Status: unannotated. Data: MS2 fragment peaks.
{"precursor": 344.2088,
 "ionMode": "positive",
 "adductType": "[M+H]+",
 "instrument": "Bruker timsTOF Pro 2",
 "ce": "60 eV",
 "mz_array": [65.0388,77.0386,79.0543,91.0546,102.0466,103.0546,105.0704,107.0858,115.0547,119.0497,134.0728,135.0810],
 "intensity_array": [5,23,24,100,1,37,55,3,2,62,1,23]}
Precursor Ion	C18H26N5O2+
Diagnostic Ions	91.0546 = benzyl/tropylium; 77.0386 = phenyl
Formula	C18H25N5O2
Smiles	COCc1ccc(Cn2nnnc2N2CC(C)OC3(CCC3)C2)cc1
